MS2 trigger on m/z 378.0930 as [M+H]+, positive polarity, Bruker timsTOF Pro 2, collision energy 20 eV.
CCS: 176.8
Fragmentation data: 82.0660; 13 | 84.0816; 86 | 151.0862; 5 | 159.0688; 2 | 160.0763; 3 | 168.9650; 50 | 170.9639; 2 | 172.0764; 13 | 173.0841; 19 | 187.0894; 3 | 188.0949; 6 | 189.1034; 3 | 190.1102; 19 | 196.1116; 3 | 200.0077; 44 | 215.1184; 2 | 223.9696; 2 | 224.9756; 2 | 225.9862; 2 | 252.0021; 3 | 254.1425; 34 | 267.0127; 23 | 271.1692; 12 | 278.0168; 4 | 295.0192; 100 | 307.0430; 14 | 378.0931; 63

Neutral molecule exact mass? 377.0851. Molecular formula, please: C16H20BrN5O. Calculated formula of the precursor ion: C16H21BrN5O+. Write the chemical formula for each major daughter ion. 295.0192 C11H12BrN4O+, 254.1425 C14H16N5+, 200.0077 C8H11BrN+, 168.9650 C7H6Br+, 84.0816 C5H10N+. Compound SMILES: CN(Cc1ccccc1Br)C(=O)c1cn(C2CCNCC2)nn1.
